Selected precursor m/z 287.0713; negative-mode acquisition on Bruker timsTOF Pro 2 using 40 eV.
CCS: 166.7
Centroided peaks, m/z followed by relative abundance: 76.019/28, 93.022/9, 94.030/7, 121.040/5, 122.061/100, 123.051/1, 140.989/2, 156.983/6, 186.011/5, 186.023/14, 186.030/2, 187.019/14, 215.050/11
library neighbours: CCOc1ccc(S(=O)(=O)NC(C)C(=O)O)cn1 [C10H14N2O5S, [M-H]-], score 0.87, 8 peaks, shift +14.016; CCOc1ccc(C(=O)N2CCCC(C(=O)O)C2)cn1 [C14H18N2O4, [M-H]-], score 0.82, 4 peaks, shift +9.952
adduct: [M-H]-
neutral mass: 288.0780
formula: C11H16N2O5S
fragments: 215.050 C8H11N2O3S-; 187.019 C6H7N2O3S-; 186.023 C7H8NO3S-; 122.061 C7H8NO-; 76.019 C5H2N-
smiles: CCOc1ccc(S(=O)(=O)N(C)C(C)C(=O)O)cn1
name: 2-(N-methyl-6-ethoxypyridine-3-sulfonamido)propanoic acid
